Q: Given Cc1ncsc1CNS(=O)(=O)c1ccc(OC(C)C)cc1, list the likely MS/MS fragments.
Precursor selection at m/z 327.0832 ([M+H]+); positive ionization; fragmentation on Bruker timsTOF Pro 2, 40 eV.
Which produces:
127.033	100	C5H7N2S+
100.022	87	C4H6NS+
128.041	81	C5H8N2S+
285.036	68	C11H13N2O3S2+
112.022	55	C5H6NS+
156.996	40	C6H5O3S+
93.033	12	C6H5O+
113.017	11	C4H5N2S+
99.014	10	C4H5NS+
113.030	8	C5H7NS+
287.034	8
327.083	7	C14H19N2O3S2+
CCS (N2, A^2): 181.6
